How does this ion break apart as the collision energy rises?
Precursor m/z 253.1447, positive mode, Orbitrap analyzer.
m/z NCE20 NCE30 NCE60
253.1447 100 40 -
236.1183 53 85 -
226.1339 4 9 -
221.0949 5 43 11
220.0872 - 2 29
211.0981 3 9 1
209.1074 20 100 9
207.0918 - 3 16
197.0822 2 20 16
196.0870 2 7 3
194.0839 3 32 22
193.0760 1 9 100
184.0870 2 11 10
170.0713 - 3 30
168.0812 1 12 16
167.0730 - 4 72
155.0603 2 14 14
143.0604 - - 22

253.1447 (C15H17N4+) rules the low-energy spectrum, and 193.0760 (C13H9N2+) rules the high-energy one.
Which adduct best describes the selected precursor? [M+H]+
Give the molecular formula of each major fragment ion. 236.1183 C15H14N3+; 221.0949 C14H11N3+; 220.0872 C14H10N3+; 209.1074 C14H13N2+; 207.0918 C14H11N2+; 197.0822 C11H9N4+; 194.0839 C13H10N2+; 193.0760 C13H9N2+
What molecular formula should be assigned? C15H16N4
2D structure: CC1CCN(c2cccc(-n3cccn3)c2C#N)C1
